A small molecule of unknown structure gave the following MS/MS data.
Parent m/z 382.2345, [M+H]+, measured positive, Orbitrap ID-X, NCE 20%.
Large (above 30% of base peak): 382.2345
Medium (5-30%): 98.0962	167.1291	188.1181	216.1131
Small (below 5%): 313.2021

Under [M+H]+, neutral M equals 382.2345 - 1.0073 = 381.2272 Da.
Neutral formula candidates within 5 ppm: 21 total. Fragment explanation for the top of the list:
C20H35N3S2 0.0 ppm, 58%
C20H27N7O -1.3 ppm, 100%
C19H31N3O5 +2.2 ppm, 58%
C17H28FN7O2 -4.3 ppm, 100%
Tied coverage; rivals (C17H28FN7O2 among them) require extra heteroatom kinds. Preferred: C20H27N7O, -1.3 ppm, RDBE 11.
Reading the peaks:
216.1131 C12H14N3O+, loss of C8H14N4
188.1181 C11H14N3+, loss of C9H14N4O
167.1291 C8H15N4+, loss of C12H13N3O
98.0962 C6H12N+, loss of C14H16N6O
ID: c1cn(CC2CCCN(C(=O)Cc3c(C)nc4c(c(C)nn4C)c3C)C2)nn1  FORMULA: C20H27N7O
